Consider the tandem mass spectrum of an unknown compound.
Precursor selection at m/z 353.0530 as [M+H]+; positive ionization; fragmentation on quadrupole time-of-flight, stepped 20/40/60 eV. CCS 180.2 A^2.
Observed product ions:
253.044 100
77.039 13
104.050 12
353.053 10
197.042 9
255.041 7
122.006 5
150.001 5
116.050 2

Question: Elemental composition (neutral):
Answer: C17H12N4OS2
Question: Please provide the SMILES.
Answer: O=C(Nc1nccs1)c1cn(-c2ccccc2)nc1-c1cccs1
